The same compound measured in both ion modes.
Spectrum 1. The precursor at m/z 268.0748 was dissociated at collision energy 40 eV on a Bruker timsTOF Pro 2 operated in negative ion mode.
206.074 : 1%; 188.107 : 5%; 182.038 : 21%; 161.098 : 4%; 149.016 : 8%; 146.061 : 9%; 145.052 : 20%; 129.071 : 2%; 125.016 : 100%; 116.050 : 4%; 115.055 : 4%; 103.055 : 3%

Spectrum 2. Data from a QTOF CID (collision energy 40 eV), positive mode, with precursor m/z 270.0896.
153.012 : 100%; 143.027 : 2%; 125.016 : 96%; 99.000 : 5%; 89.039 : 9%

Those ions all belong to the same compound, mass 269.0821 from 268.0748 as [M-H]-; 269.0823 from 270.0896 as [M+H]+.
{"formula": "C13H16ClNO3", "fragments": "from the [M+H]+ precursor, 153.012 C8H6ClO+, 125.016 C7H6Cl+, 89.039 C7H5+", "smiles": "c1(C)cc(C(=O)N(CCC)CC(=O)O)ccc1Cl"}
